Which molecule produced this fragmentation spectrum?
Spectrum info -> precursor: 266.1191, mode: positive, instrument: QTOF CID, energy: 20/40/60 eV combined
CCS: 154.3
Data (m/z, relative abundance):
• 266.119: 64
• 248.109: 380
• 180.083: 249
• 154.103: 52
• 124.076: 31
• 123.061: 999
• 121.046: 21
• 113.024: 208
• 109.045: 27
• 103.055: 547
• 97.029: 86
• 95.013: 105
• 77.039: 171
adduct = [M+H]+
precursor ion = C14H17FNO3+
fragments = 248.109 C14H15FNO2+; 123.061 C8H8F+; 103.055 C8H7+
diagnostic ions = 109.045 = fluorobenzyl
formula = C14H16FNO3
rdbe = 7
groups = carboxylic acid; amide; benzene ring; aryl fluoride
smiles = CN(CCc1ccc(F)cc1)C(=O)C1(C(=O)O)CC1
